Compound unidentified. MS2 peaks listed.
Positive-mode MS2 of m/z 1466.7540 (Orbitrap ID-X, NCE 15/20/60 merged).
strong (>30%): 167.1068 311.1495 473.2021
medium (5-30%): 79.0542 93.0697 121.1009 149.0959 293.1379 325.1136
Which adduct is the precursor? [M+NH4]+
Anyone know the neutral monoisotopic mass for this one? 1448.7188
m/z 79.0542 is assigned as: C6H7+
What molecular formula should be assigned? C70H112O31
Can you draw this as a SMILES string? C=CC(C)(O)CCC=C(C)C(=O)OCC1OC(OC2CCC3(C)C(CCC4(C)C3CC=C3C5CC(C)(C)C(O)CC5(C(=O)O)CCC34C)C2(C)C)C(O)C(OC2OC(CO)C(O)C(OC3OC(CO)C(O)C(OC4OC(COC5OC(CO)C(O)C(O)C5O)C(O)C(O)C4O)C3O)C2O)C1O
